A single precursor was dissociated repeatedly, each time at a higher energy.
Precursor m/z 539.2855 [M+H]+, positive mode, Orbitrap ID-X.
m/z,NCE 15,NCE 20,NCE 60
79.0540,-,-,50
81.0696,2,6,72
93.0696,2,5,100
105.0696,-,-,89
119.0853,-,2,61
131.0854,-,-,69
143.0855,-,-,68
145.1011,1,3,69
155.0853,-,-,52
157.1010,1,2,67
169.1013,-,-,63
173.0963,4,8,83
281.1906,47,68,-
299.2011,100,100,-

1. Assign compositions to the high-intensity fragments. 299.2011 C20H27O2+; 281.1906 C20H25O+
2. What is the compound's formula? C28H42O10
3. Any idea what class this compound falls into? Prenol lipids / Terpene glycosides
4. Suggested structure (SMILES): CC(=O)OC12CC(C)C(O)C1C=C(COC1OC(CO)C(O)C(O)C1O)CCC1C(C=C(C)C2=O)C1(C)C
